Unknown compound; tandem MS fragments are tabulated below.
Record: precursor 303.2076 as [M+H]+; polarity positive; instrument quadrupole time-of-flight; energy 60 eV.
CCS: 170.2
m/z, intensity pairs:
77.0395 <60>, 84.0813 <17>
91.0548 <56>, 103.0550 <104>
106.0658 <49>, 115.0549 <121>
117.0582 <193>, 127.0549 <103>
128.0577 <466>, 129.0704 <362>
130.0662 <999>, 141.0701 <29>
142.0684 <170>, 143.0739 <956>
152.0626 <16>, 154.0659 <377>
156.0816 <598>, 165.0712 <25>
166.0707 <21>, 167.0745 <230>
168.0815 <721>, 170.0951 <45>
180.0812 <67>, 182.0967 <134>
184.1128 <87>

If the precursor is [M+H]+, then M = 303.2076 - 1.0073 = 302.2003 Da.
A 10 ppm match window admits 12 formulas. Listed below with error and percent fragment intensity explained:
C18H26N2O2 +3.0 ppm, 70%
C8H24F2N8O2 +4.3 ppm, 22%
C11H23FN8O +8.1 ppm, 48%
C13H24F2N6 -9.0 ppm, 23%
Best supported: C18H26N2O2, mass error +3.0 ppm, RDBE 7.
Given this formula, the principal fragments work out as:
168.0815 C12H10N+, loss of C6H17NO2
167.0745 C12H9N+, loss of C6H18NO2
156.0816 C11H10N+, loss of C7H17NO2
154.0659 C11H8N+, loss of C7H19NO2
143.0739 C10H9N+, loss of C8H18NO2
130.0662 C9H8N+, loss of C9H19NO2
129.0704 C10H9+, loss of C8H18N2O2
Bond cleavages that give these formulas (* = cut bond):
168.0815 *CCCC(*)c1cc2ccccc2[nH]1
156.0816 *CCC(*)c1cc2ccccc2[nH]1
154.0659 *CCC(*)c1cc2ccccc2[nH]1
143.0739 *CC(*)c1cc2ccccc2[nH]1
What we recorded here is 1-ethoxy-3-[2-(1H-indol-2-yl)piperidin-1-yl]propan-2-ol, with formula C18H26N2O2 and SMILES c1cccc2cc(C3CCCCN3CC(O)COCC)[nH]c12.
